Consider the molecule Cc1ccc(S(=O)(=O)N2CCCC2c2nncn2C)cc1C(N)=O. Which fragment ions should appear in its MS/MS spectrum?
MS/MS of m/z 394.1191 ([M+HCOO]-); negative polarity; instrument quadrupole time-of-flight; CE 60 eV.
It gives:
64.9693 22 HO2S-
108.0561 114 C5H6N3-
133.0529 22 C6H5N4-
134.0607 999 C8H8NO-
155.0201 73
CCS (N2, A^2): 184.8
